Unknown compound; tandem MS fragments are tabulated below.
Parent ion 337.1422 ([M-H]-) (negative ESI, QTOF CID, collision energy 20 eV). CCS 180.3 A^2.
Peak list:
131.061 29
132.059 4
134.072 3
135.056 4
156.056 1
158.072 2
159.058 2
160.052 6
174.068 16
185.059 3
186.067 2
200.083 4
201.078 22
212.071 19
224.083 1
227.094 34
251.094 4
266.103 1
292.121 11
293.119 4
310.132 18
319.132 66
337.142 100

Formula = C17H18N6O2
Smiles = n1(-c2ccc(C)cc2C(=O)NC2CC(O)C2n2cccn2)cnnc1
